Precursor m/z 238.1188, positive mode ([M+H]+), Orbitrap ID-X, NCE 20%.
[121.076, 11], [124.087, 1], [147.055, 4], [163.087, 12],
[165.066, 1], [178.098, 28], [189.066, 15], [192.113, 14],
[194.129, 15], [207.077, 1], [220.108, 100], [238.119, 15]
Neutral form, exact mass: 237.1113
Suggest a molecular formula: C11H15N3O3
Annotate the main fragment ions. 220.108 C11H14N3O2+, 194.129 C10H16N3O+, 192.113 C10H14N3O+, 189.066 C10H9N2O2+, 178.098 C9H12N3O+, 163.087 C9H11N2O+, 147.055 C8H7N2O+, 121.076 C7H9N2+
Anyone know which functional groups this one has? carboxylic acid, lactam, pyrazole
Annotated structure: C1CC(=O)N(C)C(c2cnn(C)c2)C1C(=O)O
Proper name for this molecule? 1-methyl-2-(1-methyl-1H-pyrazol-4-yl)-6-oxopiperidine-3-carboxylic acid
